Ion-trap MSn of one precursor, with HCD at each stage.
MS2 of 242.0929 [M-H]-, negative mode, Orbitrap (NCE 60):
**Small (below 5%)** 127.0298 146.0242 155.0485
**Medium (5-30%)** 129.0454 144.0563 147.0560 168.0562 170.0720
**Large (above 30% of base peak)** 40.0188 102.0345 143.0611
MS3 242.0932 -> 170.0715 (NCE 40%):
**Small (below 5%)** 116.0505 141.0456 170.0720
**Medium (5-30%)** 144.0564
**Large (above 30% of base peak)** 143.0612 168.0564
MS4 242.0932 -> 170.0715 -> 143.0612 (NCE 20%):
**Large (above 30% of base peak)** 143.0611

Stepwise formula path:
C13H12N3O2- -(C3H4O2)-> C10H8N3- -(CHN)-> C9H7N2-
{"formula": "C13H13N3O2", "name": "1-(quinazolin-4-yl)pyrrolidine-2-carboxylic acid", "smiles": "O=C(O)C1CCCN1c1ncnc2ccccc12"}
